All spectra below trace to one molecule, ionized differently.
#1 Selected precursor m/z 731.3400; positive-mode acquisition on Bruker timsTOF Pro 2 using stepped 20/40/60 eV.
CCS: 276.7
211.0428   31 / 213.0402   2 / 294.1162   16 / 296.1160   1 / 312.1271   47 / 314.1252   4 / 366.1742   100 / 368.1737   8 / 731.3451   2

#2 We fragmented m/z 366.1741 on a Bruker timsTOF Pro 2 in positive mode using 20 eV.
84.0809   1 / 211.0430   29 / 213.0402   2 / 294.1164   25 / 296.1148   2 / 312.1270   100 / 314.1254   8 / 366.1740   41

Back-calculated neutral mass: 365.1664 from 731.3400 as [2M+H]+; 365.1668 from 366.1741 as [M+H]+.
State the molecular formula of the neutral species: C19H27NO4S
Annotate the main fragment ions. from the [2M+H]+ precursor, 366.1742 C19H28NO4S+, 312.1271 C15H22NO4S+, 294.1162 C15H20NO3S+, 211.0428 C10H11O3S+
Which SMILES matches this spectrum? CCc1ccc(C(=O)N2CCC(OCC3CC3)CC2)cc1S(C)(=O)=O
